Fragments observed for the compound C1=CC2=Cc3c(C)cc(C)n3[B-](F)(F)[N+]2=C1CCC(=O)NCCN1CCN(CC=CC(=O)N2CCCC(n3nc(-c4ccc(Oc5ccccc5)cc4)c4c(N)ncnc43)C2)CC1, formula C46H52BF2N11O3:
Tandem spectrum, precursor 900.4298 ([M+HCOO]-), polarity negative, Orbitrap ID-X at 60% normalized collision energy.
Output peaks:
249.107; 100 / 207.109; 63 / 275.092; 44 / 385.177; 25 / 302.105; 22 "C17H12N5O-" / 246.113; 17
